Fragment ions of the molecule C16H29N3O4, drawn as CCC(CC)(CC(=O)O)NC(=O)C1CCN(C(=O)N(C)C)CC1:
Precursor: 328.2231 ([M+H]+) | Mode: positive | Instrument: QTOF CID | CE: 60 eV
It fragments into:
# big peaks (30-100%)
72.0448 [C3H6NO+] 84.0811 [C5H10N+] 86.0969 [C5H12N+] 94.0655 [C6H8N+] 111.0922 [C6H11N2+] 137.0713 [C7H9N2O+]
# mid-size peaks (5-30%)
67.0545 [C5H7+] 68.0500 [C4H6N+] 69.0338 [C4H5O+] 69.0702 [C5H9+] 77.0391 [C6H5+] 83.0854 [C6H11+] 93.0580 [C6H7N+] 110.0600 [C6H8NO+] 111.0810 [C7H11O+] 112.0761 [C6H10NO+]
Ion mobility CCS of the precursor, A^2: 174.7
